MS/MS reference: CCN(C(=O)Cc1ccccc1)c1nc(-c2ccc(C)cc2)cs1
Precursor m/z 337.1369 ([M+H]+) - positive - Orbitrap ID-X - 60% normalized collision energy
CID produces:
peak(91.054, 56)
peak(105.069, 2)
peak(119.049, 3)
peak(131.073, 2)
peak(132.080, 2)
peak(134.018, 3)
peak(148.034, 2)
peak(149.042, 16)
peak(164.052, 11)
peak(190.056, 57)
peak(191.063, 29)
peak(219.095, 100)
